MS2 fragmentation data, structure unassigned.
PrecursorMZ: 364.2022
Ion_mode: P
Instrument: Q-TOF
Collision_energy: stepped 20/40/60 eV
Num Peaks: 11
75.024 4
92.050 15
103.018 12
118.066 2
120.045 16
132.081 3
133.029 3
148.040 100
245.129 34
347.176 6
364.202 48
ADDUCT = [M+H]+
FORMULA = C22H25N3O2
SMILES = NC(=O)c1cccc(C(=O)N2CCC(CN3CCc4ccccc43)CC2)c1
